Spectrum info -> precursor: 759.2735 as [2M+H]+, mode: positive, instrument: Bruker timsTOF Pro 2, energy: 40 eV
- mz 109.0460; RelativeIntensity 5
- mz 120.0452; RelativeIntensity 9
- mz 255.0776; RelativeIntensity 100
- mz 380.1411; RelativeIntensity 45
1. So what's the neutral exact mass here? 379.1332
2. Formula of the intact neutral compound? C21H18FN3O3
3. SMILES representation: Cc1cc(=O)[nH]cc1C(=O)Nc1ccc(C(=O)NCc2ccc(F)cc2)cc1
